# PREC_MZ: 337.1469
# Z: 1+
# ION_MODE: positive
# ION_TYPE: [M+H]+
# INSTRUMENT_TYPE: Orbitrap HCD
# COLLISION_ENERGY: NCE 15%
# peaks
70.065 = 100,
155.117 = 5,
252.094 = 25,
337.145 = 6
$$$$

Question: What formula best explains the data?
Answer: C16H18F2N4O2
Question: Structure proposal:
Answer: CC(C)NC(=O)N1CCCC1c1nc(-c2ccc(F)cc2F)no1
Question: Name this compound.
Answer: 2-[3-(2,4-DIFLUOROPHENYL)-1,2,4-OXADIAZOL-5-YL]-N-(PROPAN-2-YL)PYRROLIDINE-1-CARBOXAMIDE
